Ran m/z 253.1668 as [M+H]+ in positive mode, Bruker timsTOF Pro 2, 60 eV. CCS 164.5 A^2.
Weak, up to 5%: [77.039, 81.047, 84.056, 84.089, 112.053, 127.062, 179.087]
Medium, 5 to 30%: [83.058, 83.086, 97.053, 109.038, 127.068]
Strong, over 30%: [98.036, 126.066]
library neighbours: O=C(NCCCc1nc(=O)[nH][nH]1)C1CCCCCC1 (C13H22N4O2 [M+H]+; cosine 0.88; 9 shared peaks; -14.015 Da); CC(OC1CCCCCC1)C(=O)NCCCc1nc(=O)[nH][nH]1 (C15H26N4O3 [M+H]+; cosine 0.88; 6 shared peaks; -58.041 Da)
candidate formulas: C9H21FN4O3 (-1.0 ppm), C10H25N2O3P (-3.0 ppm), C12H20N4O2 (+3.6 ppm), C11H25ClN2O2 (-3.7 ppm), C7H21ClN8 (+7.0 ppm); 7 CHNOPSFCl formulas within 10 ppm
formula: C12H20N4O2
precursor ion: C12H21N4O2+
fragments: 126.066 C5H8N3O+, 109.038 C5H5N2O+, 98.036 C3H4N3O+, 84.056 C3H6N3+, 83.086 C6H11+
groups: amide
smiles: O=C(NCCCc1n[nH]c(=O)[nH]1)C1CCCCC1
